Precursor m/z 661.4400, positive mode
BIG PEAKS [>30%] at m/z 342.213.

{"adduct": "[2M+Na]+", "formula": "C18H29N3O2", "instrument": "Bruker timsTOF Pro 2", "collision_energy": "40 eV", "ccs": "270.4"}
